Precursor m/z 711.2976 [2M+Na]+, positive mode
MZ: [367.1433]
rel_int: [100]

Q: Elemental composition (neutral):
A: C19H21FN2O3
Q: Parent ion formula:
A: C38H42F2N4NaO6+
Q: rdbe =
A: 10
Q: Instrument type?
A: Bruker timsTOF Pro 2
Q: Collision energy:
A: 20 eV
Q: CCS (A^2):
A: 255.0
